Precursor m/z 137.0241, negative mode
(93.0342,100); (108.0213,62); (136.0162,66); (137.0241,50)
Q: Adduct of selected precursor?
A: [M-H]-
Q: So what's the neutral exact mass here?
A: 138.0317
Q: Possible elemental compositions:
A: C5H8F2S (-0.7 ppm), C7H6O3 (-2.3 ppm)
Q: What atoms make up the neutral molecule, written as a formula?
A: C7H6O3
Q: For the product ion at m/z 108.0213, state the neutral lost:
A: CHO
Q: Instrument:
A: Orbitrap ID-X
Q: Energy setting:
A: 45% (normalized)
